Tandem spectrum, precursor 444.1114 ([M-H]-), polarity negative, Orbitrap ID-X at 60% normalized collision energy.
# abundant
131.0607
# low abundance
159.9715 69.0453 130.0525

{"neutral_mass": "445.1185", "candidate_formulas": "C20H21Cl2N7O (+0.5 ppm), C20H25F2NO4S2 (-1.4 ppm), C11H25F2N3O11S (+2.0 ppm), C13H25FN5O7PS (-2.2 ppm); 128 CHNOPSFCl formulas within 5 ppm", "formula": "C20H21Cl2N7O", "smiles": "Cc1ccc(-n2nnnc2CN2CCN(C(=O)Nc3ccc(Cl)c(Cl)c3)CC2)cc1"}
